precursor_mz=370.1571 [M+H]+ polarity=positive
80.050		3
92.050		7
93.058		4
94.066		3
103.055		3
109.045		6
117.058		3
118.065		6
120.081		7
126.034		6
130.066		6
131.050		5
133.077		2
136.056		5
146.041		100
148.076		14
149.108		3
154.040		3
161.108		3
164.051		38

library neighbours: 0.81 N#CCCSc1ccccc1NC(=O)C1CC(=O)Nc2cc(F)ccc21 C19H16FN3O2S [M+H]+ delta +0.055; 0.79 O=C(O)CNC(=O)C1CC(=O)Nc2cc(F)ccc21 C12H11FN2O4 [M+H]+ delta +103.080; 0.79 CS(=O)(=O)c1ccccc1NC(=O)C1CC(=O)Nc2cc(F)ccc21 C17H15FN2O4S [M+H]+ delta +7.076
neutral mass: 369.1489
candidate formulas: C20H20FN3O3 (+2.6 ppm), C15H18F3N7O (-7.2 ppm), C18H28NO3PS (-7.9 ppm); 76 CHNOPSFCl formulas within 10 ppm
formula: C20H20FN3O3
smiles: CN(C(=O)C1CC(=O)Nc2cc(F)ccc21)C1CCOC1c1cccnc1
instrument: Bruker timsTOF Pro 2
collision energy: 60 eV
ccs: 181.1
